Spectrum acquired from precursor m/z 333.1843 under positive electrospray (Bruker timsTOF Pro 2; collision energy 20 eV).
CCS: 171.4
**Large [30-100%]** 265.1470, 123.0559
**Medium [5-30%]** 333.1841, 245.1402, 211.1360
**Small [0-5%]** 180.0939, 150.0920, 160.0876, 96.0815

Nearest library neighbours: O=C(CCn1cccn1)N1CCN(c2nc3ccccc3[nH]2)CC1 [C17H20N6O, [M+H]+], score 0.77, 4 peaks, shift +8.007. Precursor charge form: [M+H]+. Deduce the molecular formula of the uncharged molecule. C16H21FN6O. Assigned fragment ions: 265.1470 C13H18FN4O+, 245.1402 C13H17N4O+, 211.1360 C10H16FN4+, 180.0939 C9H11FN3+, 123.0559 C6H7N2O+. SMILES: CN(CC1CC(F)CN1c1cccnn1)C(=O)CCn1cccn1.
